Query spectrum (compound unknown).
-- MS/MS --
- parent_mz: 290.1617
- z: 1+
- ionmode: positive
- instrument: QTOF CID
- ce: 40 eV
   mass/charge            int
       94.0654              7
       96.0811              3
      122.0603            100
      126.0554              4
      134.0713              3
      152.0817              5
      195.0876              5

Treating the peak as [M+H]+ leaves a neutral of 290.1617 - 1.0073 = 289.1544 Da.
Formula: C14H19N5O2, +1.9 ppm, RDBE 8 (one of 12 candidates at 10 ppm).
Key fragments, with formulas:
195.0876 C8H11N4O2+, loss of C6H9N
152.0817 C7H10N3O+, loss of C7H10N2O
126.0554 C6H8NO2+, loss of C8H12N4
122.0603 C7H8NO+, loss of C7H12N4O
94.0654 C6H8N+, loss of C8H12N4O2
Structure: Cc1ccc(C(=O)NCC2CCOC2c2ncn[nH]2)n1C (C14H19N5O2).
